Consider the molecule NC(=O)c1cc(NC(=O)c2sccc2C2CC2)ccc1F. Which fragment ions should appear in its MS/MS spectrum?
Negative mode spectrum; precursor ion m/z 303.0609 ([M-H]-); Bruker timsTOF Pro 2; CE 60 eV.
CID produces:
77.0418   3, 89.0024   4, 91.0557   14, 96.0029   11 "C5H4S-", 97.0125   6, 122.0195   42 "C7H6S-"
123.0269   100 "C7H7S-", 136.0216   3 "C7H6NS-"
CCS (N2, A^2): 172.1
